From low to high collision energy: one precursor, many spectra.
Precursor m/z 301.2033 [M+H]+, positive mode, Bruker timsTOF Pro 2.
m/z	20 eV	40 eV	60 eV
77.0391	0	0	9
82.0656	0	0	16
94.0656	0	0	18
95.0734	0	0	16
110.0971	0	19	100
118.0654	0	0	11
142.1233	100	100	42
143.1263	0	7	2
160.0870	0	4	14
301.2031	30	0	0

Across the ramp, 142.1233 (C8H16NO+) is the base peak at the low end and 110.0971 (C7H12N+) at the high end.
- Assigned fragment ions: 160.0870 C9H10N3+; 142.1233 C8H16NO+; 110.0971 C7H12N+; 95.0734 C6H9N+; 94.0656 C6H8N+; 82.0656 C5H8N+
- Based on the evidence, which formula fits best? C17H24N4O
- Give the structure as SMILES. C1CCC(COC)CN1Cc1nnc(-c2ccccc2)n1C
